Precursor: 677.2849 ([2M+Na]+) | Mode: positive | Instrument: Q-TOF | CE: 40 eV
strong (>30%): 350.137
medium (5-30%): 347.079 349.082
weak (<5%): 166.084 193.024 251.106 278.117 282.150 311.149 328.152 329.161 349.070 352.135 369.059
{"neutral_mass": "327.1471", "formula": "C19H21NO4", "smiles": "CCOc1ccc(CC(=O)NCC(C(=O)O)c2ccccc2)cc1", "name": "3-[2-(4-ethoxyphenyl)acetamido]-2-phenylpropanoic acid"}
